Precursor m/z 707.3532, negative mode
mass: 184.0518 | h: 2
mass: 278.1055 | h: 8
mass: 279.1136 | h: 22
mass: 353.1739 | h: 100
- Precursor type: [2M-H]-
- What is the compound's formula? C18H22N6O2
- Precursor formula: C36H43N12O4-
- How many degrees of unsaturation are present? 11
- Suggested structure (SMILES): CN1CCOC(CNc2nc3ccccc3c(=O)[nH]2)C1c1ccnn1C
- Instrument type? Bruker timsTOF Pro 2
- Which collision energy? 20/40/60 eV combined
- CCS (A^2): 262.5
